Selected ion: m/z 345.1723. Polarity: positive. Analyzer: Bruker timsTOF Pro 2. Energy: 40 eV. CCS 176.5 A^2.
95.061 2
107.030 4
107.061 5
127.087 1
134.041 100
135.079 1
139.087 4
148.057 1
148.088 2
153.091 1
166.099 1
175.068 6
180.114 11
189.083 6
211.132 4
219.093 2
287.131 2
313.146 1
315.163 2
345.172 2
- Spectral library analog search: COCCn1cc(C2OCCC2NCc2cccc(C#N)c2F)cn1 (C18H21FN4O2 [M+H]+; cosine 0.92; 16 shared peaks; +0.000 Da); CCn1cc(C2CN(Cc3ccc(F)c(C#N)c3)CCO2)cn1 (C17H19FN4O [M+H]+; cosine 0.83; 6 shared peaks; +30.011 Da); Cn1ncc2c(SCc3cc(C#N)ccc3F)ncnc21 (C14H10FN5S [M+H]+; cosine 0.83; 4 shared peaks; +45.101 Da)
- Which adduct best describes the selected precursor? [M+H]+
- Assigned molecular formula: C18H21FN4O2
- Assign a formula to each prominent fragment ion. 189.083 C11H10FN2+; 175.068 C10H8FN2+; 134.041 C8H5FN+
- Rings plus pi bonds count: 10
- Identify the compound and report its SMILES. COCCn1cc(C2OCCC2NCc2ccc(F)c(C#N)c2)cn1
- Title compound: 2-fluoro-5-({[(2R,3S)-2-[1-(2-methoxyethyl)-1H-pyrazol-4-yl]oxolan-3-yl]amino}methyl)benzonitrile
